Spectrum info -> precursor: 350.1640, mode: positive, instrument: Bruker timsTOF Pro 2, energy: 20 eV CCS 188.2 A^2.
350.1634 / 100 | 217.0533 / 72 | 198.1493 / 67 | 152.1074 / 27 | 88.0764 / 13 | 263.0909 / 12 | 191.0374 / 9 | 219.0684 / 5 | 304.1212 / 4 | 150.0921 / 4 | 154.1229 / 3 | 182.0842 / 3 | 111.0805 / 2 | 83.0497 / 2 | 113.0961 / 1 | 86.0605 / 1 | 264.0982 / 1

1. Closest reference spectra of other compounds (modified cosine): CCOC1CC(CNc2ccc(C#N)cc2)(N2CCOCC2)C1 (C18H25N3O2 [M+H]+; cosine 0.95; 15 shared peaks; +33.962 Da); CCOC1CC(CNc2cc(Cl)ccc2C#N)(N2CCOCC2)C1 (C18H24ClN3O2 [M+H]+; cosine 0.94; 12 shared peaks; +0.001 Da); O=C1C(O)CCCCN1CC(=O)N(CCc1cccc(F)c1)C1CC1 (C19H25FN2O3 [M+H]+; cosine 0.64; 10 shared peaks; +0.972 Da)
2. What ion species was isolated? [M+H]+
3. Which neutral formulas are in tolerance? C16H20F5N3 (-2.9 ppm), C18H24ClN3O2 (+2.9 ppm), C18H21F2N3O2 (-9.9 ppm); 52 CHNOPSFCl formulas within 10 ppm
4. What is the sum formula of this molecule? C18H24ClN3O2
5. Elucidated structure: CCOC1CC(CNc2ccc(C#N)c(Cl)c2)(N2CCOCC2)C1
6. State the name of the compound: 2-chloro-4-({[3-ethoxy-1-(morpholin-4-yl)cyclobutyl]methyl}amino)benzonitrile
